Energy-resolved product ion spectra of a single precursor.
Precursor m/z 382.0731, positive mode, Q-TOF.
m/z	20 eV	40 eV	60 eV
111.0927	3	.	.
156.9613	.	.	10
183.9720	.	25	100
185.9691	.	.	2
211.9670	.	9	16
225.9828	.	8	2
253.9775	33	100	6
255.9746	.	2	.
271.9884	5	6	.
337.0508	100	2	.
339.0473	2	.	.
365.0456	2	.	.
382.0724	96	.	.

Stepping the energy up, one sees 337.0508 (C16H15Cl2N2O2+) lose its lead to 183.9720 (C8H4Cl2N+).
Q: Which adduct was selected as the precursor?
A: [M+H]+
Q: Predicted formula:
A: C17H17Cl2N3O3
Q: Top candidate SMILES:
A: Cc1oc(-c2ccc(Cl)c(Cl)c2)nc1C(=O)N1CCC(C)(C(N)=O)C1
